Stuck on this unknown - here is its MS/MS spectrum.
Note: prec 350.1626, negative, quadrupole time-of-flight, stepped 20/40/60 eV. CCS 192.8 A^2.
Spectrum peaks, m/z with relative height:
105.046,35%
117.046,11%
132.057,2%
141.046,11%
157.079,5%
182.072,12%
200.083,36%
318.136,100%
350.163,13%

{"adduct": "[M-H]-", "neutral_mass": "351.1695", "fragments": "318.136 C18H16N5O-, 200.083 C11H10N3O-, 105.046 C6H5N2-", "formula": "C19H21N5O2", "rdbe": "12", "smiles": "COC1CC(c2ncc[nH]2)N(C(=O)c2ccc(-n3nccc3C)cc2)C1"}
